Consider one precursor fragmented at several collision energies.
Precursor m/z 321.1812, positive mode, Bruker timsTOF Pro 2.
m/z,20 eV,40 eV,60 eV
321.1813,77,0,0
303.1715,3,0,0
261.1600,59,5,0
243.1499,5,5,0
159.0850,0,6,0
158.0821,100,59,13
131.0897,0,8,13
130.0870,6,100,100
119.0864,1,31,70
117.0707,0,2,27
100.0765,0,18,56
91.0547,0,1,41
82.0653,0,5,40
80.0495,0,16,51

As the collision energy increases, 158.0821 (C7H12NO3+) gives way to 130.0870 (C6H12NO2+) as the dominant ion.
- What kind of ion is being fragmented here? [M+H]+
- Peak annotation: 261.1600 C15H21N2O2+, 158.0821 C7H12NO3+, 130.0870 C6H12NO2+, 119.0864 C9H11+, 117.0707 C9H9+, 100.0765 C5H10NO+, 91.0547 C7H7+, 82.0653 C5H8N+
- What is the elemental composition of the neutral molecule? C17H24N2O4
- Output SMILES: COC(=O)C1CC(O)CN1CC(=O)NCCc1ccccc1C
